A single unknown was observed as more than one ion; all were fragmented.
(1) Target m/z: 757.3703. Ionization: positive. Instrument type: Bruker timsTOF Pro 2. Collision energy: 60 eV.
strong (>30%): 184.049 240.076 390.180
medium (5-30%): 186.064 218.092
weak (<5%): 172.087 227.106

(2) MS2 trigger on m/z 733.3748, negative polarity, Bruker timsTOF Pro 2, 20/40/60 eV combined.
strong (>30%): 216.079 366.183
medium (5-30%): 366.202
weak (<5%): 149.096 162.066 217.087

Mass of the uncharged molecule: 367.1905 from 757.3703 as [2M+Na]+; 367.1910 from 733.3748 as [2M-H]-.
Formula: C21H25N3O3
Can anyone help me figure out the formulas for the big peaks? from the [2M-H]- precursor, 366.183 C21H24N3O3-; 216.079 C11H10N3O2-; 162.066 C8H8N3O-; 149.096 C10H13O-
Elucidated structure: Cc1ccc(C(C)C)c(OC(C)C(=O)N2CC(=O)Nc3c(C)ccnc32)c1
Structure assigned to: 8-methyl-4-{2-[5-methyl-2-(propan-2-yl)phenoxy]propanoyl}-1H,2H,3H,4H-pyrido[2,3-b]pyrazin-2-one
